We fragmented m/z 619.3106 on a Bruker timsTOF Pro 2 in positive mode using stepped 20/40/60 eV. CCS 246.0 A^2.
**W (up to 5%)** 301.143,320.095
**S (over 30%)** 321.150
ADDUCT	[2M+Na]+
NEUTRAL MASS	298.1605
FORMULA	C14H20F2N4O
FRAGMENTS	321.150 C14H20F2N4NaO+
